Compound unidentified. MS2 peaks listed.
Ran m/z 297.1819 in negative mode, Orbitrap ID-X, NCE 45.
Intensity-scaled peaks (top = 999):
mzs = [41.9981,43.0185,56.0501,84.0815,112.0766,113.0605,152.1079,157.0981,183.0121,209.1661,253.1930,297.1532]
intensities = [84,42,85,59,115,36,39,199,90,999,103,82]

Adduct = [M-H]-
Formula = C15H26N2O4
Smiles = CC1OC(C)C(C(=O)N2CCCN(CC(=O)O)CC2)C1C
